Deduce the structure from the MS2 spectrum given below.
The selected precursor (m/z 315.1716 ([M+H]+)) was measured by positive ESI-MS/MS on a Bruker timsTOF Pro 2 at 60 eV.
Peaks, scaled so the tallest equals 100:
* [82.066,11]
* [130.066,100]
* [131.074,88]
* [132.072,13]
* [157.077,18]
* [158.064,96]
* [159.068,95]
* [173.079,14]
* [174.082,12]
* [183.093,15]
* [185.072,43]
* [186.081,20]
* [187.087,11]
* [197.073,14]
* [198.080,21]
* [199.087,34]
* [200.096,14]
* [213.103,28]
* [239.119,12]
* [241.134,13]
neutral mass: 314.1630
precursor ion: C18H23N2O3+
fragments: 199.087 C12H11N2O+; 185.072 C11H9N2O+; 159.068 C10H9NO+; 131.074 C9H9N+; 130.066 C9H8N+
formula: C18H22N2O3
rdbe: 9
groups: carboxylic acid, methoxy, aniline nitrogen, benzene ring, pyridine, piperidine
name: 2-[1-(8-methoxy-3-methylquinolin-4-yl)piperidin-4-yl]acetic acid
smiles: COc1cccc2c(N3CCC(CC(=O)O)CC3)c(C)cnc12
